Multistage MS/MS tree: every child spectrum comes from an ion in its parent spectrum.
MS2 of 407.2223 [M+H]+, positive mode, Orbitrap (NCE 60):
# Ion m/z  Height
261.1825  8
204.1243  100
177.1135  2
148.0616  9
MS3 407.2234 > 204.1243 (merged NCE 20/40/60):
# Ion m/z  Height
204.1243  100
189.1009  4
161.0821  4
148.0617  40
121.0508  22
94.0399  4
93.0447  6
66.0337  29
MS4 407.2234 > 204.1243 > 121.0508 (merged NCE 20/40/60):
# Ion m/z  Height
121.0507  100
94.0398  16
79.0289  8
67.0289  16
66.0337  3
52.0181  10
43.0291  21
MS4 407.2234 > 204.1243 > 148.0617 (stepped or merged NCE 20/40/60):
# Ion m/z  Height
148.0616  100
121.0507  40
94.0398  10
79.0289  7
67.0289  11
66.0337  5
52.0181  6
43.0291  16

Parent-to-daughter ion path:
C19H31N6O2S+ -(C9H17NO2S)-> C10H14N5+ -(C5H9N)-> C5H5N4+
C19H31N6O2S+ -(C9H17NO2S)-> C10H14N5+ -(C4H8)-> C6H6N5+
Which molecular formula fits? C19H30N6O2S
Molecular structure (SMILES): N(C)(C1CN(c2ccc3nnc(C(C)(C)C)n3n2)C1)S(=O)(=O)C1CCCCC1
